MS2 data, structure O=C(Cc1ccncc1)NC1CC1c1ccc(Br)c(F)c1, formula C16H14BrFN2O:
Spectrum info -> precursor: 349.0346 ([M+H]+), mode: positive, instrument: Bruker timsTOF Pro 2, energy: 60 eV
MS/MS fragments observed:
* 120.0450,"100"
* 94.0656,"94"
* 93.0570,"88"
* 134.0531,"61"
* 133.0454,"44"
* 92.0495,"39"
* 159.0505,"13"
* 105.0588,"8"
* 209.0630,"5"
